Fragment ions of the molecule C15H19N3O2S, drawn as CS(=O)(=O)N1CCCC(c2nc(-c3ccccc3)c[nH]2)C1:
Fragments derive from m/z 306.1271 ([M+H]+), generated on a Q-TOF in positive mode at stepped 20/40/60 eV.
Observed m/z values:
# S [over 30%]
306.129, 171.093
# M [5 to 30%]
197.108, 170.085, 158.085, 145.077, 118.066
# W [up to 5%]
226.135, 199.115, 185.107, 184.100, 183.093, 157.077, 91.055
